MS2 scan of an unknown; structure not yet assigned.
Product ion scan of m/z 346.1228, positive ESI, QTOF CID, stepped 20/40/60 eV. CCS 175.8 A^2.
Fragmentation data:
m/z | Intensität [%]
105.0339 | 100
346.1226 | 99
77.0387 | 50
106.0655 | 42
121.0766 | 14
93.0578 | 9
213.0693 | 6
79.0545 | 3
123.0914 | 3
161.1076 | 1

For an [M+H]+ ion, the uncharged species has mass 346.1228 - 1.0073 = 345.1155 Da.
Formula: C17H19N3O3S, +2.4 ppm, RDBE 10 (one of 72 candidates at 10 ppm).
Taking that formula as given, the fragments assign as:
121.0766 C7H9N2+, loss of C10H11NO3S
106.0655 C7H8N+, loss of C10H12N2O3S
105.0339 C7H5O+, loss of C10H15N3O2S; benzoyl
93.0578 C6H7N+, loss of C11H13N2O3S
77.0387 C6H5+, loss of C11H15N3O3S; phenyl
Product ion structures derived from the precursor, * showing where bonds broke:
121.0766 *NCc1ccc(C)nc1
106.0655 *Cc1ccc(C)nc1
105.0339 *C(=O)c1ccccc1
93.0578 *c1ccc(C)nc1
Confirmed: Cc1ccc(CNS(=O)(=O)C2CN(C(=O)c3ccccc3)C2)cn1 (C17H19N3O3S).
